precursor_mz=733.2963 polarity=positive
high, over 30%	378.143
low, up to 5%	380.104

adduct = [2M+Na]+
formula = C19H21N3O4
fragments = 378.143 C19H21N3NaO4+
rdbe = 11
instrument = Bruker timsTOF Pro 2
collision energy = stepped 20/40/60 eV
ccs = 254.9
